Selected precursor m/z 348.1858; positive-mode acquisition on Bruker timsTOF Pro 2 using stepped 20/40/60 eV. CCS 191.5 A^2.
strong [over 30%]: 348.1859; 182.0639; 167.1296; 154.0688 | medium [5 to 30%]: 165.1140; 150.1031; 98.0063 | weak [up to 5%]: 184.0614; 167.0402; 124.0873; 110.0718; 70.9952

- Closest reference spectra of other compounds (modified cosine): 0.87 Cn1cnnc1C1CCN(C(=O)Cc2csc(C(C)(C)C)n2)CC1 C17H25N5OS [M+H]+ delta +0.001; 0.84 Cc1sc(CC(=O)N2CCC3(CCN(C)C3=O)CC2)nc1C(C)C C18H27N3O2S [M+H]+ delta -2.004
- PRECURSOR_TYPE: [M+H]+
- Based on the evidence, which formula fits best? C17H25N5OS
- Identify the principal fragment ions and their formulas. 182.0639 C9H12NOS+, 167.1296 C8H15N4+, 154.0688 C8H12NS+
- Best-matching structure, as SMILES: Cc1nc(C2CCN(C(=O)Cc3csc(C(C)(C)C)n3)CC2)n[nH]1
